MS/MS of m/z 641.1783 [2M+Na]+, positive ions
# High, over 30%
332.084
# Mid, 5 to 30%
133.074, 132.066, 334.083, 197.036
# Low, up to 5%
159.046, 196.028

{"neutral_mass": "309.0947", "formula": "C14H16FN3O2S", "fragments": "332.084 C14H16FN3NaO2S+; 133.074 C6H10N2Na+", "smiles": "CC(C)n1cnc(S(=O)(=O)N2CCc3cccc(F)c32)c1", "name": "7-fluoro-1-{[1-(propan-2-yl)-1H-imidazol-4-yl]sulfonyl}-2,3-dihydro-1H-indole", "instrument": "Bruker timsTOF Pro 2", "collision_energy": "20/40/60 eV combined", "ccs": "244.0"}
